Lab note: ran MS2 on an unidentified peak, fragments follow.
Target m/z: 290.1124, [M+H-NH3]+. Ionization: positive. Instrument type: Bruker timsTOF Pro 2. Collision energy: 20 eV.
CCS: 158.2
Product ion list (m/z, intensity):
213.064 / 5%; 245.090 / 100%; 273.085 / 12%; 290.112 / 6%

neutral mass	306.1328
precursor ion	C14H16N3O4+
formula	C14H18N4O4
groups	amide, urea, benzene ring
smiles	CCC(=O)NC(C)C(=O)Nc1cccc(C(=O)NC(N)=O)c1
